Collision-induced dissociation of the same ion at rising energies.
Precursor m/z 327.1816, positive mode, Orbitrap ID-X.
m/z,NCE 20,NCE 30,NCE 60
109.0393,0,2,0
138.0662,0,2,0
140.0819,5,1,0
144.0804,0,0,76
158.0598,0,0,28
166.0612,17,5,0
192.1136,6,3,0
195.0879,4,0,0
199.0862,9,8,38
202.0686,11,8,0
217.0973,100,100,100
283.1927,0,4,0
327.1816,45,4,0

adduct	[M+H]+
fragments	199.0862 C12H11N2O+; 166.0612 C7H8N3O2+
formula	C18H22N4O2
smiles	c1(-c2nc(C(=O)N3CC(=O)N(C)C(C)C3)c(C)[nH]2)cccc(C)c1
